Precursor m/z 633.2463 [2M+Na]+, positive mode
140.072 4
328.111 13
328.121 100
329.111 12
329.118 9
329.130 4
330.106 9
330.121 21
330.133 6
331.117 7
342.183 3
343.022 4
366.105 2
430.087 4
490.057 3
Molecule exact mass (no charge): 305.1295
Anyone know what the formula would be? C16H20ClN3O
Instrument: Bruker timsTOF Pro 2
CE: stepped 20/40/60 eV
